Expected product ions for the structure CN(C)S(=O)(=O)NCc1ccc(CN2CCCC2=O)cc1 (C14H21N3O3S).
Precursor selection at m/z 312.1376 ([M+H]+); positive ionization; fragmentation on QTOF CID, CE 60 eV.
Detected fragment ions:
LARGE: m/z 91.0548 [C7H7+]
MEDIUM: m/z 103.0551 [C8H7+] 104.0625 [C8H8+] 105.0706 [C8H9+] 117.0607 118.0659 [C8H8N+] 120.0816 [C8H10N+] 132.0823 [C9H10N+]
Collision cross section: 162.6
